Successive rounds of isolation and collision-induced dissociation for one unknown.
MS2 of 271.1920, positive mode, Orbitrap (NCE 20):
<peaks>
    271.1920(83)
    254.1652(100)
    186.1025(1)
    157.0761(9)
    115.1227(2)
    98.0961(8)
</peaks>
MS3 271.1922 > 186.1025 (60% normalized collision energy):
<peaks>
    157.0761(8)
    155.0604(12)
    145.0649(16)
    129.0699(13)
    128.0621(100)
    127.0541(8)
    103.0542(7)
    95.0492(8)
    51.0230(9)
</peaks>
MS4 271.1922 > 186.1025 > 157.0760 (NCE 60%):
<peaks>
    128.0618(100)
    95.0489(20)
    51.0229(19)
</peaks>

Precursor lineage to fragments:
C16H23N4+ -(C5H11N)-> C11H12N3+ -(CH3N)-> C10H9N2+
1. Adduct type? [M+H]+
2. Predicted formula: C16H22N4
3. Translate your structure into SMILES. CC1CC(N)CCN1Cc1cc(-c2ccccc2)n[nH]1
